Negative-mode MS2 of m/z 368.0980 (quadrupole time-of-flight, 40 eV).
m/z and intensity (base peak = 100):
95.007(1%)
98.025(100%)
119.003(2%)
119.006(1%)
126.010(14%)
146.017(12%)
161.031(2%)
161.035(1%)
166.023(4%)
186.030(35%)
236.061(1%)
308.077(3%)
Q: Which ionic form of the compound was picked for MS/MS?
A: [M-H]-
Q: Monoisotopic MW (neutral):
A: 369.1049
Q: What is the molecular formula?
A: C15H14F3N5O3
Q: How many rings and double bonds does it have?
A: 10
Q: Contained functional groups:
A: amide; imide; pyridine; trifluoromethyl
Q: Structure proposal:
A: C(NC(=O)CCN1C(=O)CCC1=O)c1nnc2ccc(C(F)(F)F)cn12
